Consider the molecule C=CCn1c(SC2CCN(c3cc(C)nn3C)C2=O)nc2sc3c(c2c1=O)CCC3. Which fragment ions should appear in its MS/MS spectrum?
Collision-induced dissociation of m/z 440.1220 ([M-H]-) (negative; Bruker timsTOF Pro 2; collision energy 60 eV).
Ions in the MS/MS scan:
148.021 (7), 150.103 (4, C8H12N3-), 163.010 (3), 164.018 (8), 174.067 (7), 189.014 (4, C9H5N2OS-), 191.028 (100, C9H7N2OS-), 203.093 (12), 208.054 (11, C9H10N3OS-), 217.044 (8, C11H9N2OS-), 227.026 (15), 228.036 (4), 229.044 (78, C12H9N2OS-), 231.060 (49, C12H11N2OS-), 257.040 (3), 257.075 (18), 262.025 (5), 340.124 (4), 366.103 (8), 368.117 (9)
CCS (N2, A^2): 211.3
